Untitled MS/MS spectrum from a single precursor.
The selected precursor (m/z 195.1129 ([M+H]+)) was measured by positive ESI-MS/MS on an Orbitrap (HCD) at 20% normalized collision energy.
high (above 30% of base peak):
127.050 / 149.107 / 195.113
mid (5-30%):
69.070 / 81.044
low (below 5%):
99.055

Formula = C10H14N2O2
Groups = carboxylic acid; pyrazole
Smiles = O=C(O)Cc1ccn(C2CCCC2)n1
